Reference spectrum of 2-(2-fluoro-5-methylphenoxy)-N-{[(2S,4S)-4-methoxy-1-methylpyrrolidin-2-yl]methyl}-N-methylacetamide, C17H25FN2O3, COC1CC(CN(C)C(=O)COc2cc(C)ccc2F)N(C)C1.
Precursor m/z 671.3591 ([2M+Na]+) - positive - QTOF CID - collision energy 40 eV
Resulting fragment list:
Product m/z	rel. int.	annotation
347.1745	100	C17H25FN2NaO3+
221.1267	47	C10H18N2NaO2+
199.1438	40	C10H19N2O2+
Ion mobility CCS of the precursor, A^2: 246.8
